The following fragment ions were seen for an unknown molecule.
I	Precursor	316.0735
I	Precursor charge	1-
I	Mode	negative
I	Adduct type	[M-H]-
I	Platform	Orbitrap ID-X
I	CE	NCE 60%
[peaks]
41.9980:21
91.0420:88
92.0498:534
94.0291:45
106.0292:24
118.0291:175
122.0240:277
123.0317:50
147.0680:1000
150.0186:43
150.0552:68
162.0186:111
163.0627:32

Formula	C17H16ClNO3
Smiles	CCC(=O)Nc1ccc(C(=O)OCc2ccccc2Cl)cc1
